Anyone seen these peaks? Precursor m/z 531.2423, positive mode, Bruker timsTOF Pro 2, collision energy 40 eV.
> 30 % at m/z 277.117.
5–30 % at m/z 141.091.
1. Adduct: [2M+Na]+
2. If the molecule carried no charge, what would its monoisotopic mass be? 254.1267
3. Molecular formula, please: C12H18N2O4
4. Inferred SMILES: COCC1CC(OC)CN1C(=O)c1cc(C)on1
5. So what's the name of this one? 3-[(2S,4R)-4-methoxy-2-(methoxymethyl)pyrrolidine-1-carbonyl]-5-methyl-1,2-oxazole
